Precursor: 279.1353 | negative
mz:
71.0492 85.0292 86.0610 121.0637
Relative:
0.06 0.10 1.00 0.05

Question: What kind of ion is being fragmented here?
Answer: [M-H]-
Question: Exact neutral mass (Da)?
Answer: 280.1423
Question: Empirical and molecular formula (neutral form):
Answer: C14H20N2O4
Question: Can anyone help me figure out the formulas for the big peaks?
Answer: 86.0610 C4H8NO-; 85.0292 C4H5O2-; 71.0492 C4H7O-
Question: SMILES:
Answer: Cc1noc(C)c1CC(C)C(=O)N(CC(=O)O)C1CC1
Question: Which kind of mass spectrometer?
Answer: Bruker timsTOF Pro 2
Question: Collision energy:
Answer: 60 eV
Question: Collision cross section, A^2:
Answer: 165.8
